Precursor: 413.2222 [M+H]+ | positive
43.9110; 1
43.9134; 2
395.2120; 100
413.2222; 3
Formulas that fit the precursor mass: C19H38ClFN2S2 (+0.1 ppm), C27H28N2O2 (-0.4 ppm), C16H30F6N2O3 (-2.8 ppm); 46 CHNOPSFCl formulas within 5 ppm. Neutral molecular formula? C27H28N2O2. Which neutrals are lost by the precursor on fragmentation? H2O (water) to 395.2120. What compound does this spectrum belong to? (E)-LHF-535. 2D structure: CC(C)Oc1ccc(-n2cnc3cc(C=Cc4ccc(C(C)(C)O)cc4)ccc32)cc1. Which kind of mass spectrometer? Orbitrap ID-X. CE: NCE 15.
